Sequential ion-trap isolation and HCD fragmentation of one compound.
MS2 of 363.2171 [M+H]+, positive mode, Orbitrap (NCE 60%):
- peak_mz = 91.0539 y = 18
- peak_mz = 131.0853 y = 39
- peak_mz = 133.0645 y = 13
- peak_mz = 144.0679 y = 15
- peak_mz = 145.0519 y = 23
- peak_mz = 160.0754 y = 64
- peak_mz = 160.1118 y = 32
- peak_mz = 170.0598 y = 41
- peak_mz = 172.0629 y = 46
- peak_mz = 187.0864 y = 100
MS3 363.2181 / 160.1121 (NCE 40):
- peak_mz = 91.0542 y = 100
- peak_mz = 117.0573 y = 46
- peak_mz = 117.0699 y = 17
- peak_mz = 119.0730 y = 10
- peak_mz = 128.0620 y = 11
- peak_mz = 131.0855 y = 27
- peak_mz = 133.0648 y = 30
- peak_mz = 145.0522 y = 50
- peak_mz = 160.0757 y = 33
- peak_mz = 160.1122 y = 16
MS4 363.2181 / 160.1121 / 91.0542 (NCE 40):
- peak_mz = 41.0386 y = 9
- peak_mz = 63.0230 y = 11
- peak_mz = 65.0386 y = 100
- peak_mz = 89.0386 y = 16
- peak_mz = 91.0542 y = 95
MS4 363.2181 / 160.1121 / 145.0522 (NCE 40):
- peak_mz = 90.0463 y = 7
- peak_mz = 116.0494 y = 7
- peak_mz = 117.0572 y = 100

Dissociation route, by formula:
C22H27N4O+, minus C11H13N3O gives C11H14N+, minus C4H7N gives C7H7+
Q: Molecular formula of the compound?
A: C22H26N4O
Q: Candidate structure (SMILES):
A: COc1ccc(-c2[nH]ncc2CN2CC(CN)C(c3ccccc3)C2)cc1
